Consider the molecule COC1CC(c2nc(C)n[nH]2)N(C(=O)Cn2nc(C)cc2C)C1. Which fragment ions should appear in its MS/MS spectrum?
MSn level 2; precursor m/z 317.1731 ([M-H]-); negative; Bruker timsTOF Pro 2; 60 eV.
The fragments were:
107.036 [46], 121.064 [12], 122.072 [100], 123.066 [7], 132.056 [12],
147.068 [43], 149.083 [30], 181.108 [10]
